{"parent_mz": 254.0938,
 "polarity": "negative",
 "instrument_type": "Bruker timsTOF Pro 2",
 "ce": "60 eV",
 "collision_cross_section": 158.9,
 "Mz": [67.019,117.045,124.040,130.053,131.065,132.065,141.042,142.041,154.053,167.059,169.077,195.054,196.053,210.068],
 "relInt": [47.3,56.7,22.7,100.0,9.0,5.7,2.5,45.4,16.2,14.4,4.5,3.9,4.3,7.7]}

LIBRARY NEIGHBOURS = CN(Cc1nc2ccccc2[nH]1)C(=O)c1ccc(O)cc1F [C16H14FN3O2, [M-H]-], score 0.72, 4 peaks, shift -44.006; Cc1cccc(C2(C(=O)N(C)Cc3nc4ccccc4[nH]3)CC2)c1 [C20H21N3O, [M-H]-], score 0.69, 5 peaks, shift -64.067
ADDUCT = [M-H]-
FORMULA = C14H13N3O2
FRAGMENTS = 130.053 C8H6N2-, 117.045 C7H5N2-, 67.019 C4H3O-
SMILES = CN(Cc1nc2ccccc2[nH]1)C(=O)c1ccoc1
